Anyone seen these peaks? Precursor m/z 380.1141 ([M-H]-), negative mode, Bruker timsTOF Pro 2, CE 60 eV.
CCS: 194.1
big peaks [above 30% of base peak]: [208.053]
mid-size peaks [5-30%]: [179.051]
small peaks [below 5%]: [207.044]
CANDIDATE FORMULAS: C21H19NO6 (+0.4 ppm), C11H20FN7O5S (-4.4 ppm), C14H24NO9P (+6.6 ppm), C15H23ClF2N3O2P (+7.7 ppm); 116 CHNOPSFCl formulas within 10 ppm
FORMULA: C21H19NO6
FRAGMENTS: 208.053 C14H8O2-, 207.044 C14H7O2-, 179.051 C13H7O-
GROUPS: carboxylic acid, amide, methoxy, benzene ring, morpholine, furan
SMILES: COc1ccc2c(-c3ccccc3)c(C(=O)N3CCOC(C(=O)O)C3)oc2c1
